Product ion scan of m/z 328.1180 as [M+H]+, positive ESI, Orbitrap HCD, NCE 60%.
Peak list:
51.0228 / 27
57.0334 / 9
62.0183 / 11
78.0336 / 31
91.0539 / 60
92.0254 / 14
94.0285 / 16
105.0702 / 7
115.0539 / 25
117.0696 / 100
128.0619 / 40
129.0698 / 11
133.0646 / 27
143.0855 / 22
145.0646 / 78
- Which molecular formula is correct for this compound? C18H17NO5
- Structure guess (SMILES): O=C1OC(COc2ccccc2[N+](=O)[O-])CC1Cc1ccccc1
- Compound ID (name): 3BDO
